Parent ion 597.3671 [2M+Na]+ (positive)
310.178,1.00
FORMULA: C18H25NO2
FRAGMENTS: 310.178 C18H25NNaO2+
RDBE: 7
INSTRUMENT: Bruker timsTOF Pro 2
COLLISION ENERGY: 40 eV
CCS: 247.1
